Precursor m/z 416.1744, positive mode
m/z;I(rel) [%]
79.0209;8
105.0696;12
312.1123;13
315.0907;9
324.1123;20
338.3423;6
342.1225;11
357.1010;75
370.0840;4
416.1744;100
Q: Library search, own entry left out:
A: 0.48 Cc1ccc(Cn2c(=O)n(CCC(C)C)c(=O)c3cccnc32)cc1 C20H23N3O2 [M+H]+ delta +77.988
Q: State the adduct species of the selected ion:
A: [M+H]+
Q: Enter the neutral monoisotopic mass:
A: 415.1678
Q: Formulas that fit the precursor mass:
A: C20H25N5O3S (-1.7 ppm), C14H24F3N5O6 (-1.8 ppm), C20H28ClF2N3S (+2.6 ppm), C17H27Cl2N7O (+4.1 ppm); 61 CHNOPSFCl formulas within 5 ppm
Q: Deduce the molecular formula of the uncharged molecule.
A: C20H25N5O3S
Q: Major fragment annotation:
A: 357.1010 C17H17N4O3S+, 324.1123 C13H18N5O3S+, 312.1123 C12H18N5O3S+
Q: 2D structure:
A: CCCNC(=O)CSc1nc2c(c(=O)n(Cc3ccc(C)cc3)c(=O)n2C)n1C
Q: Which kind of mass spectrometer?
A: Orbitrap ID-X
Q: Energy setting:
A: 20% (normalized)
